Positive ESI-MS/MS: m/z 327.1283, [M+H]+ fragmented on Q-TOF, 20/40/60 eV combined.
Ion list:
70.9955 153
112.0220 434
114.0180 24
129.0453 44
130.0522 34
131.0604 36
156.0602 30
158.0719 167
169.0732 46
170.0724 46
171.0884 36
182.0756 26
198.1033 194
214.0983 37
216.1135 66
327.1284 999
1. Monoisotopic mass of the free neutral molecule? 326.1201
2. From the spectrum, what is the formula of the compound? C17H18N4OS
3. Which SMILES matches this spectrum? Cc1nc(COC2CCN(c3ccnc4ccncc34)C2)cs1
